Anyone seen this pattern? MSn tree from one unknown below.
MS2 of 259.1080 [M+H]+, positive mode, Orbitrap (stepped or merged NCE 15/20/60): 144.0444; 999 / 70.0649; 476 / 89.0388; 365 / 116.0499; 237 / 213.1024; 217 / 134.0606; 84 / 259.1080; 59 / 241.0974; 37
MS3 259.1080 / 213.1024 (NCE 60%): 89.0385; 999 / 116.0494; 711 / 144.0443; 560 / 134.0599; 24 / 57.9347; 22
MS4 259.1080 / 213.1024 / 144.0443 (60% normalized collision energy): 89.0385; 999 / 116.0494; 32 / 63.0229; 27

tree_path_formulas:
C14H15N2O3+, minus CH2O2 gives C13H13N2O+, minus C4H7N gives C9H6NO+
Question: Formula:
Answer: C14H14N2O3
Question: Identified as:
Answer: 1-(1H-indole-2-amido)cyclobutane-1-carboxylic acid
Question: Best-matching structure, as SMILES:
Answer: O=C(NC1(C(=O)O)CCC1)c1cc2ccccc2[nH]1
